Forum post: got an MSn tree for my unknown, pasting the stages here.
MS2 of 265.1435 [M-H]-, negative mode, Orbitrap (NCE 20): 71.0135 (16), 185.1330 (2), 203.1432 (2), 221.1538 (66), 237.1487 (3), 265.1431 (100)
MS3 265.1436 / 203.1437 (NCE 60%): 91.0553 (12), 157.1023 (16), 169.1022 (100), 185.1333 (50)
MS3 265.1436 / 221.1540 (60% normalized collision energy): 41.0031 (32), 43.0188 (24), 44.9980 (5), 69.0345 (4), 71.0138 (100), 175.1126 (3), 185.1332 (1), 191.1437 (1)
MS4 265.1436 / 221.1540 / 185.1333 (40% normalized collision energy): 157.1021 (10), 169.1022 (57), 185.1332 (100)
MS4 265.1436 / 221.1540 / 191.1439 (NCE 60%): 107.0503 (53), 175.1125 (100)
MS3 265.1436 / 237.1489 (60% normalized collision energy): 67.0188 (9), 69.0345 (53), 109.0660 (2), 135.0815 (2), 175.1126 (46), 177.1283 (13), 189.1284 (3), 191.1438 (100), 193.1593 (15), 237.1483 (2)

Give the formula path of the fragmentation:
C15H21O4-, minus CH2O3 gives C14H19O-
C15H21O4-, minus CO2 gives C14H21O2-, minus H4O2 gives C14H17-
C15H21O4-, minus CO2 gives C14H21O2-, minus CH2O gives C13H19O-
C15H21O4-, minus CO gives C14H21O3-
Q: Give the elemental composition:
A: C15H22O4
Q: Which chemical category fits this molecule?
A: Naphthofurans
Q: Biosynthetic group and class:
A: Terpenoids; Sesquiterpenoids; Drimane sesquiterpenoids
Q: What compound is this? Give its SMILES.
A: CC1(C)CCCC2(C)C1CC=C1C(=O)OC(O)C12O
Q: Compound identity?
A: 1,9b-dihydroxy-6,6,9a-trimethyl-1,5,5a,7,8,9-hexahydrobenzo[e][2]benzofuran-3-one
Q: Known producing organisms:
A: Warburgia ugandensis
